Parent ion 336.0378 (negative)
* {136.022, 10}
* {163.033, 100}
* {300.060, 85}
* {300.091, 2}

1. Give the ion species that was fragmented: [M+Cl]-
2. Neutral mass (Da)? 301.0685
3. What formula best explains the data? C15H12FN3OS
4. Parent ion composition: C15H12ClFN3OS-
5. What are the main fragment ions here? 300.060 C15H11FN3OS-
6. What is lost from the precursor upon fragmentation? ClH (hydrogen chloride) to 300.060
7. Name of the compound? 1-(4-fluorophenyl)-3-(6-methyl-1,3-benzothiazol-2-yl)urea
8. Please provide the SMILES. Cc1ccc2nc(NC(=O)Nc3ccc(F)cc3)sc2c1
9. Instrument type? Orbitrap ID-X
10. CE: stepped or merged NCE 15/20/60
